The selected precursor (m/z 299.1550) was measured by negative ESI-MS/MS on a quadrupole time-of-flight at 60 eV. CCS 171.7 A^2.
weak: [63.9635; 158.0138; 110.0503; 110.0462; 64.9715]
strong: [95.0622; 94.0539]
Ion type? [M-H]-
Molecular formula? C13H24N4O2S
What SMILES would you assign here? Cc1[nH]nc(C)c1S(=O)(=O)NCC1(N)CCCCCC1
